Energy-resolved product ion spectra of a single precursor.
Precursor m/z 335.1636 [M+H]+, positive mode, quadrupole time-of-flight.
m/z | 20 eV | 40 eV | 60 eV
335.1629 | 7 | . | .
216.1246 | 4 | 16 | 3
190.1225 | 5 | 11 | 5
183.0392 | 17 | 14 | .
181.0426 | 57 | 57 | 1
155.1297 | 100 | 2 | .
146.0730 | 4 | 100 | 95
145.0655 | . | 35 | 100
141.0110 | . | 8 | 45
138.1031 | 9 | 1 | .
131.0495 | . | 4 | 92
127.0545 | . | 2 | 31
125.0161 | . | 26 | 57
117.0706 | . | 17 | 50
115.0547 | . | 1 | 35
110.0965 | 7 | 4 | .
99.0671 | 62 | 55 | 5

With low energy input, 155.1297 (C7H15N4+) is the prominent product ion; with high energy input, 145.0655 (C10H9O+) is.
Q: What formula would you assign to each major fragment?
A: 181.0426 C10H10ClO+; 155.1297 C7H15N4+; 145.0655 C10H9O+; 141.0110 C7H6ClO+; 131.0495 C9H7O+; 127.0545 C10H7+; 125.0161 C7H6Cl+; 117.0706 C9H9+
Q: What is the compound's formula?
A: C17H23ClN4O
Q: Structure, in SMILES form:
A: CC(C)(C)n1cc(CNC2CCCOc3c(Cl)cccc32)nn1
